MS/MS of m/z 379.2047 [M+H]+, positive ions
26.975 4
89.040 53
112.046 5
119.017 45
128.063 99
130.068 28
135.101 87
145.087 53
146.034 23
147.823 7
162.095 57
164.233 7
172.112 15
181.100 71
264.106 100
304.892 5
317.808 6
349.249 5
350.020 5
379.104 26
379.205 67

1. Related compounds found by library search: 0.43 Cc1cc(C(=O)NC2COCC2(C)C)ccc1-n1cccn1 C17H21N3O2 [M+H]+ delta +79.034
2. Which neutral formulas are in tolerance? C18H32FO5P (+0.8 ppm), C20H30N2O3S (-0.8 ppm), C21H23FN6 (+1.6 ppm), C16H31F4O3P (+7.2 ppm), C17H34N2O3S2 (-9.7 ppm); 63 CHNOPSFCl formulas within 10 ppm
3. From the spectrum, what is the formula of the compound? C20H30N2O3S
4. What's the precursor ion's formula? C20H31N2O3S+
5. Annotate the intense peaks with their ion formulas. 264.106 C14H18NO2S+; 172.112 C12H14N+; 130.068 C6H12NS+; 128.063 C10H8+; 119.017 C4H7O2S+; 89.040 C7H5+
6. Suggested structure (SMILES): CCN(Cc1ccc(C(=O)N(C2CC2)C2CCS(=O)(=O)C2)cc1)C(C)C
7. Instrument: Bruker timsTOF Pro 2
8. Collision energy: stepped 20/40/60 eV
9. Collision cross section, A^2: 186.6
